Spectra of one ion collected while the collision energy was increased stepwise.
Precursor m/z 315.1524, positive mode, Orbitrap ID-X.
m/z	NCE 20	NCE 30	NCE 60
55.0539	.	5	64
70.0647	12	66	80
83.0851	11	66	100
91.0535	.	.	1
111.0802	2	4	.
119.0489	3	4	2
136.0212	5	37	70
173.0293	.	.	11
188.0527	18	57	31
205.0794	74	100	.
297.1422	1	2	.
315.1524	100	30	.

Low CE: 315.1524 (C18H23N2OS+) most intense. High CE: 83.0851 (C6H11+) most intense.
Q: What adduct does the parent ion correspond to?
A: [M+H]+
Q: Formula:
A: C18H22N2OS
Q: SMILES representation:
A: O=C(C1CCCCC1)N1CCCC1c1nc2ccccc2s1
